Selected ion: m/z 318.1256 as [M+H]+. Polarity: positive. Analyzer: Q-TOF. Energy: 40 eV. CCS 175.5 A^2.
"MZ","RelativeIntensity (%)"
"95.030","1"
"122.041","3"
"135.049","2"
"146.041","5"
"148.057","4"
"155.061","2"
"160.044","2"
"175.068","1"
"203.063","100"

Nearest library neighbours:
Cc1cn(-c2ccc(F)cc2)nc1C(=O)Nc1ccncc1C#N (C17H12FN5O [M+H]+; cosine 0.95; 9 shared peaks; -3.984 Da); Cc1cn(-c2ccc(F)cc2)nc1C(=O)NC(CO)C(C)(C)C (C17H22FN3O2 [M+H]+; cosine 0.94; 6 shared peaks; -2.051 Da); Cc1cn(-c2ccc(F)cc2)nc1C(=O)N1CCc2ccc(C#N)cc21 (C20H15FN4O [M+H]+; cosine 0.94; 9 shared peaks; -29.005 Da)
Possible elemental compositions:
C16H16FN3O3 (+2.4 ppm), C8H23N5O4S2 (-2.6 ppm), C12H20F4NO2P (+4.9 ppm), C10H25Cl2N5S (-7.7 ppm), C10H21ClFN3O5 (+9.3 ppm); 51 CHNOPSFCl formulas within 10 ppm
Neutral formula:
C16H16FN3O3
Which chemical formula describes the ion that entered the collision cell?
C16H17FN3O3+
What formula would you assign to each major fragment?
203.063 C11H8FN2O+; 146.041 C9H5FN+
IHD?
10
Give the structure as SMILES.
Cc1cn(-c2ccc(F)cc2)nc1C(=O)NC(C(=O)O)C1CC1
